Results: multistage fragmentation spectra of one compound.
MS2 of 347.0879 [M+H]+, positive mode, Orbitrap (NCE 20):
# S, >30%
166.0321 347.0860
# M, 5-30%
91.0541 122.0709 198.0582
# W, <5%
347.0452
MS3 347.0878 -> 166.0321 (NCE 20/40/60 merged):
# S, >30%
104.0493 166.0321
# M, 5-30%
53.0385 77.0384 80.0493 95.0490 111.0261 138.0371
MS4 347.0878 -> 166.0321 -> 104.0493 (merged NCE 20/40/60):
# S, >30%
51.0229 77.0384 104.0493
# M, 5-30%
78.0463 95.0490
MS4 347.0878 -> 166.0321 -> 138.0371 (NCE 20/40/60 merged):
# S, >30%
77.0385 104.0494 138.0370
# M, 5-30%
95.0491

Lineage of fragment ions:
C17H19N2O2S2+ -(C9H11NOS)-> C8H8NOS+ -(CH2OS)-> C7H6N+
C17H19N2O2S2+ -(C9H11NOS)-> C8H8NOS+ -(CO)-> C7H8NS+
Provide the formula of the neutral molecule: C17H18N2O2S2. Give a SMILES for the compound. COC(=O)c1c(NC(=S)NCc2ccccc2)sc2c1CCC2.
